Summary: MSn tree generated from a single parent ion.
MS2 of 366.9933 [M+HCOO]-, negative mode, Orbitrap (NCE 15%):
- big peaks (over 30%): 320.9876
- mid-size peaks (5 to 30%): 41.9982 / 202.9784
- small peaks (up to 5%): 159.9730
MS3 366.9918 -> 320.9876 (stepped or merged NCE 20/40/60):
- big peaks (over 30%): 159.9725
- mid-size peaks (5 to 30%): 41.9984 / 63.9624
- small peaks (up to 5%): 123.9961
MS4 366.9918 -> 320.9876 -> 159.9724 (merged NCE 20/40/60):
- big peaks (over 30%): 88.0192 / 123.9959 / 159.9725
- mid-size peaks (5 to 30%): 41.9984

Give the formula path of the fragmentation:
C12H13Cl2N2O5S- -(CH2O2)-> C11H11Cl2N2O3S- -(C5H7NO3S)-> C6H4Cl2N-
Question: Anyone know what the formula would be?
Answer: C11H12Cl2N2O3S
Question: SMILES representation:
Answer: O=C(Nc1ccc(Cl)c(Cl)c1)NC1CCS(=O)(=O)C1
Question: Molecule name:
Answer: 1-(3,4-dichlorophenyl)-3-(1,1-dioxidotetrahydrothiophen-3-yl)urea
